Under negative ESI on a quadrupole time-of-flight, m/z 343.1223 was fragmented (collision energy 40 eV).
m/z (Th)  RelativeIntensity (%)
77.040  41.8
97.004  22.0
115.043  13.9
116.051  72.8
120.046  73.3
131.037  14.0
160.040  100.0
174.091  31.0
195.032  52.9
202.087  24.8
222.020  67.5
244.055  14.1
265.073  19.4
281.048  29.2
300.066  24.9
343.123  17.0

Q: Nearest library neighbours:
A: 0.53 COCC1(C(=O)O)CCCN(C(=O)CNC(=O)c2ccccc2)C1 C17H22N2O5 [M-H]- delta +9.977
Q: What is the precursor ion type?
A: [M-H]-
Q: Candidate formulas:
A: C19H21ClN2O2 (+1.2 ppm), C9H24N6O4S2 (-1.4 ppm), C10H25N4O5PS (+3.6 ppm), C17H25FO2S2 (+4.6 ppm); 70 CHNOPSFCl formulas within 10 ppm
Q: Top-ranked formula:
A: C19H21ClN2O2
Q: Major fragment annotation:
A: 281.048 C16H10ClN2O-, 222.020 C10H7ClN2O2-, 195.032 C9H8ClN2O-, 174.091 C11H12NO-, 160.040 C9H6NO2-, 120.046 C7H6NO-, 116.051 C8H6N-, 77.040 C6H5-
Q: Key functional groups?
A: amide; benzene ring; aryl chloride
Q: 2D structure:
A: CC(C)C(NC(=O)c1ccccc1)C(=O)NCc1cccc(Cl)c1
Q: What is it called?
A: (2S)-N-[(3-chlorophenyl)methyl]-3-methyl-2-(phenylformamido)butanamide
